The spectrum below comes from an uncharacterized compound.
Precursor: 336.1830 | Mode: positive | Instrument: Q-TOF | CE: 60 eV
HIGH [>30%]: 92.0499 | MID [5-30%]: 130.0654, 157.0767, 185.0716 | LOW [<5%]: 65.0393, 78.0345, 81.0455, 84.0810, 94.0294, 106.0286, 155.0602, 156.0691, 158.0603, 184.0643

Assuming [M+H]+, subtracting the adduct gives 336.1830 - 1.0073 = 335.1757 Da for the neutral.
Within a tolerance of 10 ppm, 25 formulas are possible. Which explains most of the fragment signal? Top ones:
C16H22FN5O2 -0.1 ppm, 100%
C17H26N3O2P -1.6 ppm, 100%
C18H26ClN3O -2.1 ppm, 90%
C19H21N5O +3.3 ppm, 100%
C16H25N5OS -6.7 ppm, 100%
Fragment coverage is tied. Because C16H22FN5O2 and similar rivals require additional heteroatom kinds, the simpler C19H21N5O is chosen (+3.3 ppm; RDBE 12).
Given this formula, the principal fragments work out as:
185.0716 C11H9N2O+, loss of C8H13N3
157.0767 C10H9N2+, loss of C9H13N3O
106.0286 C6H4NO+, loss of C13H18N4
92.0499 C6H6N+, loss of C13H16N4O
Confirmed: O=C(c1cccn1Cc1cccnc1)N1CCCC1Cn1cccn1 (C19H21N5O).
